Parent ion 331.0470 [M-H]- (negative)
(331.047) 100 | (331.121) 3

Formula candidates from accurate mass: C15H10F2N4OS (-0.2 ppm), C11H15F3O6S (+0.4 ppm), C12H16F4O2S2 (+4.5 ppm); 53 CHNOPSFCl formulas within 5 ppm
So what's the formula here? C15H10F2N4OS
Putative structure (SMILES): Fc1cc(F)ccc1-c1csc(NC(=O)c2cncc(C)n2)n1
Name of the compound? N-[4-(2,4-Difluorophenyl)-1,3-thiazol-2-yl]-6-methylpyrazine-2-carboxamide
Instrument: Orbitrap ID-X
Which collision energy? NCE 20
